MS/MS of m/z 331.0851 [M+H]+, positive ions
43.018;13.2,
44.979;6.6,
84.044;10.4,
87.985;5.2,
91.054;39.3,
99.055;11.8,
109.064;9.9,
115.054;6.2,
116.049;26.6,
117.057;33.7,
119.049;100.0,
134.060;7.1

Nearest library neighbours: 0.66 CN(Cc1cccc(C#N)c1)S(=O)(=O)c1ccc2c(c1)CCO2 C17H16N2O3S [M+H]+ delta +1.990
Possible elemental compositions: C13H16FN2O5P (-0.8 ppm), C10H14F4N4O2S (+1.4 ppm), C11H19FO8S (-1.9 ppm), C15H14N4O3S (-2.5 ppm), C11H17ClF2N2O5 (-4.8 ppm); 41 CHNOPSFCl formulas within 5 ppm
Provide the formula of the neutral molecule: C15H14N4O3S
Note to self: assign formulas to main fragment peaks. 99.055 C4H7N2O+, 91.054 C7H7+, 84.044 C4H6NO+, 44.979 CHS+, 43.018 C2H3O+
Fragment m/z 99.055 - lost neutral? C11H8N2O2S
Structural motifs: amide, thioether, benzene ring
Which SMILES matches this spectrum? Cc1cc(NC(=O)CSc2nnc(-c3ccccc3C)o2)no1
Instrument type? Orbitrap ID-X
Which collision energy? NCE 60%
